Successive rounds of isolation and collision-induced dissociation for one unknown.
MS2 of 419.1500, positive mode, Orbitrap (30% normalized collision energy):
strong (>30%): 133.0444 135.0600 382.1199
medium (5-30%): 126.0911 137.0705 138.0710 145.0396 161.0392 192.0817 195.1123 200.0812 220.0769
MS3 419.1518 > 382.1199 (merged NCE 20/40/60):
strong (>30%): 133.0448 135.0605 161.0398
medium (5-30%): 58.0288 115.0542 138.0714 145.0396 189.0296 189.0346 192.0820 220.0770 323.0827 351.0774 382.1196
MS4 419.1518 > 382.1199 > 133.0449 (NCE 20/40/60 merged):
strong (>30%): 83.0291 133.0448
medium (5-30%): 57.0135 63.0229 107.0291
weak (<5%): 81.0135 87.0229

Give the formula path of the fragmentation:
C23H20FN4O3+ -(FH4N)-> C23H16N3O3+
{"adduct": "[M+H]+", "formula": "C23H19FN4O3", "smiles": "C#CCNC(=O)c1cccc(-c2noc(C3CC(=O)N(C)C3c3ccc(F)cc3)n2)c1"}
